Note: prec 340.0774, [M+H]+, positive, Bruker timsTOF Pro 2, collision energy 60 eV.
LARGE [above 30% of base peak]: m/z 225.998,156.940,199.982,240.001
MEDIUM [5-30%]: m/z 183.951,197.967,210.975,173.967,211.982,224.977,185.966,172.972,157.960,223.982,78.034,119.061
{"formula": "C13H18BrN5O", "smiles": "O=C(CN1CCN(c2ncc(Br)cn2)CC1)NC1CC1"}
